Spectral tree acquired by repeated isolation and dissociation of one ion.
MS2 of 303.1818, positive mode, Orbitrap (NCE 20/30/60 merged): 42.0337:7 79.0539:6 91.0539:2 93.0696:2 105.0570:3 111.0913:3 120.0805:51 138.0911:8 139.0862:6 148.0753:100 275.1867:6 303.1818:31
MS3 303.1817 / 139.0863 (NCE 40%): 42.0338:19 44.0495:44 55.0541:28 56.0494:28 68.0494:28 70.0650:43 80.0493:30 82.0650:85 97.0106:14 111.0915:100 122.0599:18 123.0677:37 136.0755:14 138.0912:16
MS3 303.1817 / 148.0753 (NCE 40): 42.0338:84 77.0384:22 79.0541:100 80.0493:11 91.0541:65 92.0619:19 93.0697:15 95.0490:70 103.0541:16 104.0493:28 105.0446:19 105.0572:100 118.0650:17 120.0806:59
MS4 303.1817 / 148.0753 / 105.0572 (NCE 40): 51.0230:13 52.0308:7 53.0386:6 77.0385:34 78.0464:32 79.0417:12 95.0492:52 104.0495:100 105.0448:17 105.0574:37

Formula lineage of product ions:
C16H23N4O2+, minus C9H12N2O gives C7H11N2O+
C16H23N4O2+, minus C7H13N3O gives C9H10NO+, minus C2H3O gives C7H7N+
Q: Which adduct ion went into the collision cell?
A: [M+H]+
Q: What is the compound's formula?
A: C16H22N4O2
Q: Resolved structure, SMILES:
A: CN(C)c1cccc(C(=O)N2CC(N3CCNC(=O)C3)C2)c1
